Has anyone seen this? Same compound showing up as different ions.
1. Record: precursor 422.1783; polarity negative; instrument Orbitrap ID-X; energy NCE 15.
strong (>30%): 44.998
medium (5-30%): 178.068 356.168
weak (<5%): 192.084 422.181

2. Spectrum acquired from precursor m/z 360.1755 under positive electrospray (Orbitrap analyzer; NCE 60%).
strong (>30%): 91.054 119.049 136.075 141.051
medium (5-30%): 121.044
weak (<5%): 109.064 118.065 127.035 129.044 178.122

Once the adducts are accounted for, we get 377.1801 from 422.1783 as [M+HCOO]-; 377.1788 from 360.1755 as [M+H-H2O]+.
{"formula": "C21H25F2NO3", "fragments": "from the [M+HCOO]- precursor, 178.068 C10H9FNO-", "smiles": "c1cc(OC(C)C)ccc1C(O)CNC(=O)CC(C)c1ccc(F)cc1F"}
